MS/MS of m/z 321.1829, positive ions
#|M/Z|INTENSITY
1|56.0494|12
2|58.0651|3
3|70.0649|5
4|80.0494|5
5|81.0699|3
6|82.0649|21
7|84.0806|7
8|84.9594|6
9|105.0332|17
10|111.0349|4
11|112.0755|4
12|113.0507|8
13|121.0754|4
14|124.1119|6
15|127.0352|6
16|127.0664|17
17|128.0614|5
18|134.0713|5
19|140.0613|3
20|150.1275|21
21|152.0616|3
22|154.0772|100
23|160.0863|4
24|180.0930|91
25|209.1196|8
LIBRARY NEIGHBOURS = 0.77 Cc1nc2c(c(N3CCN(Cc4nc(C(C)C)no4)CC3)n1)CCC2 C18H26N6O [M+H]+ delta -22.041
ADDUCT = [M+H]+
CANDIDATE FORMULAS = C15H21FN6O (-1.4 ppm), C17H25ClN4 (-3.6 ppm), C10H24N8O2S (+4.2 ppm); 14 CHNOPSFCl formulas within 5 ppm
FORMULA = C15H21FN6O
PRECURSOR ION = C15H22FN6O+
FRAGMENTS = 209.1196 C10H14FN4+; 180.0930 C9H11FN3+; 154.0772 C7H9FN3+; 82.0649 C5H8N+; 56.0494 C3H6N+
GROUPS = tertiary amine; piperazine; pyrimidine; aryl fluoride
SMILES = Cc1ncnc(N2CCN(Cc3nc(C(C)C)no3)CC2)c1F
INSTRUMENT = Orbitrap ID-X
COLLISION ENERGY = NCE 60
